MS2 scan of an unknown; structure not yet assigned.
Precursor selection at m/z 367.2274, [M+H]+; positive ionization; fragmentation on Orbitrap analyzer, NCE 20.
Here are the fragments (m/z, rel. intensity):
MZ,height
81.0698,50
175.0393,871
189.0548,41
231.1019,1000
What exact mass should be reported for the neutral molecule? 366.2195
Precursor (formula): C24H31O3+
Assigned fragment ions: 231.1019 C14H15O3+, 175.0393 C10H7O3+, 81.0698 C6H9+
State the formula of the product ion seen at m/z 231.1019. C14H15O3+
Fragment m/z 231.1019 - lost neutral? C10H16
Top-ranked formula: C24H30O3
What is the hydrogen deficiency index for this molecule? 10
Chemical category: Terpene lactones
NP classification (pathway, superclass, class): Shikimates and Phenylpropanoids > Coumarins > Simple coumarins
Groups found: benzene ring; prenyl
Suggested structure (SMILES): CC(C)=CCCC(C)=CCOc1ccc2ccc(=O)oc2c1CC=C(C)C
Common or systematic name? O-geranylosthenol
